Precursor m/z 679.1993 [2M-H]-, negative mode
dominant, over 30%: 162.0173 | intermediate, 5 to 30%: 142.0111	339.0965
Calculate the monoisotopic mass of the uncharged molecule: 340.1035. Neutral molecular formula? C16H15F3N2O3. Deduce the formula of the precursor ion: C32H29F6N4O6-. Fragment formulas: 339.0965 C16H14F3N2O3-; 162.0173 C6H3F3NO-; 142.0111 C6H2F2NO-. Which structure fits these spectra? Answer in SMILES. COCc1ccc(CNC(=O)c2ccc(C(F)(F)F)c(=O)[nH]2)cc1. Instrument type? Bruker timsTOF Pro 2. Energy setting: 60 eV. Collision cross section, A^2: 236.6.
